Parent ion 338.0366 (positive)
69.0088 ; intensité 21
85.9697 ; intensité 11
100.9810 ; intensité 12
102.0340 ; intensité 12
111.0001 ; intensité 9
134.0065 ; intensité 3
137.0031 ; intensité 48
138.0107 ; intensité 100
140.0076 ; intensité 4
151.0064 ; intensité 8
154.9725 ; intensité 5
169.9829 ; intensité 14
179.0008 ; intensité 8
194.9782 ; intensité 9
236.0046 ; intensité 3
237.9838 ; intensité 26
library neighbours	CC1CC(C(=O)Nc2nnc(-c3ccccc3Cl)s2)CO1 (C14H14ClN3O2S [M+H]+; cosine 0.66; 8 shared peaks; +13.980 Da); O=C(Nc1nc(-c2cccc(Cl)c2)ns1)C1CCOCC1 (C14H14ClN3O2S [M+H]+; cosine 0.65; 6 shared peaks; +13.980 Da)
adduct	[M+H]+
candidate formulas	C10H15Cl2F2NO5 (-0.6 ppm), C14H12ClN3O3S (+1.6 ppm), C9H9F6N3O2S (-7.8 ppm); 106 CHNOPSFCl formulas within 10 ppm
formula	C14H12ClN3O3S
fragments	237.9838 C9H5ClN3OS+, 236.0046 C10H7ClN3S+, 194.9782 C8H4ClN2S+, 111.0001 C6H4Cl+
smiles	O=C(O)C1(C(=O)Nc2nnc(-c3ccccc3Cl)s2)CCC1
instrument	Bruker timsTOF Pro 2
collision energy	60 eV
ccs	174.9
